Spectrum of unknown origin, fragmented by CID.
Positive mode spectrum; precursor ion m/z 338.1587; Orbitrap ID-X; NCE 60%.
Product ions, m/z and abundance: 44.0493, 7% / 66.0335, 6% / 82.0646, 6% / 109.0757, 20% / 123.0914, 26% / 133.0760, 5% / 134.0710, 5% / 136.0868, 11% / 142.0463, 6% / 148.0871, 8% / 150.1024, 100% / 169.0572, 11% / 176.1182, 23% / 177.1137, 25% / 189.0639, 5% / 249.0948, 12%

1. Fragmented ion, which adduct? [M+H]+
2. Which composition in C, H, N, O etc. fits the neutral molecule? C16H18F3N5
3. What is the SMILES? Cc1ncnc(N2CCN(c3ccc(C(F)(F)F)nc3)CC2)c1C
